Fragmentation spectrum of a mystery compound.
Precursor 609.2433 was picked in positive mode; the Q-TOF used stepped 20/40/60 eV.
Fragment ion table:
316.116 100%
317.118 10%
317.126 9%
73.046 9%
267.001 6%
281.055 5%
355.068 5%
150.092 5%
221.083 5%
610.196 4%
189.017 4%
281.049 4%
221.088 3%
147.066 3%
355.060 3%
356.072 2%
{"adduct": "[2M+Na]+", "formula": "C15H19NO5", "smiles": "CC(C)CN(CCC(=O)O)C(=O)c1cccc2c1OCO2"}
